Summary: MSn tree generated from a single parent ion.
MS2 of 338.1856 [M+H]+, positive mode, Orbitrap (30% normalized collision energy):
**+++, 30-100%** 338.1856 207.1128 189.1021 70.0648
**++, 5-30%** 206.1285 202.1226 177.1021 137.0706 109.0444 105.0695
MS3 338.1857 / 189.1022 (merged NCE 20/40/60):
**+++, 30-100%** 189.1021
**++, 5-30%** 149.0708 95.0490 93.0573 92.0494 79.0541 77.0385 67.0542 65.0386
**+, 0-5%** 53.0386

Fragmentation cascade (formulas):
C20H24N3O2+, minus C9H11NO gives C11H13N2O+
Question: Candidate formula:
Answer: C20H23N3O2
Question: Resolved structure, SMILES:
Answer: Cc1ccccc1CC(=O)N1CC(Cn2nc(C3CC3)ccc2=O)C1
